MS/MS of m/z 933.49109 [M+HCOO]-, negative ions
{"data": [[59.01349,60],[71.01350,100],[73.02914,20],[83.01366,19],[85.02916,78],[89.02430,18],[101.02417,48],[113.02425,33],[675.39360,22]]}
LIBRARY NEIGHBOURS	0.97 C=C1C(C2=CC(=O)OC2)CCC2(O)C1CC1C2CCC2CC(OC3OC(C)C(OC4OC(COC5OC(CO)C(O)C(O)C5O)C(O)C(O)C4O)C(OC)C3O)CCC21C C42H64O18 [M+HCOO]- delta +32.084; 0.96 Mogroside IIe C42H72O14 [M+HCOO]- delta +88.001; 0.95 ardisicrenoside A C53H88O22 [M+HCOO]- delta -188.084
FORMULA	C41H76O20
FRAGMENTS	113.02425 C5H5O3-, 101.02417 C4H5O3-, 85.02916 C4H5O2-, 71.01350 C3H3O2-, 59.01349 C2H3O2-
DIAGNOSTIC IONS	113.02425 = hexuronic-acid or hexose ring fragment; 59.01349 = acetate or sugar cross-ring ion
RDBE	4
SMILES	COC(=O)CC(CCCCCCCCCCCC(CCCCCC(C)OC1OC(CO)C(O)C(O)C1O)OC1OC(CO)C(O)C(O)C1O)OC1OC(CO)C(O)C(O)C1O
INSTRUMENT	Orbitrap ID-X
COLLISION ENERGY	stepped or merged NCE 15/20/60
